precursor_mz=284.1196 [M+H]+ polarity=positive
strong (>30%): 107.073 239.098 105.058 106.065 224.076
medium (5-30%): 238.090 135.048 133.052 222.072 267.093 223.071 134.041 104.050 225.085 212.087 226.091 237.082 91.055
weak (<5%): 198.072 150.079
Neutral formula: C16H14FN3O
SMILES: C(#N)c1ccc(F)cc1CNc1cccc(C(N)=O)c1C
Which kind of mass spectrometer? Bruker timsTOF Pro 2
Which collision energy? 40 eV
CCS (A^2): 158.6
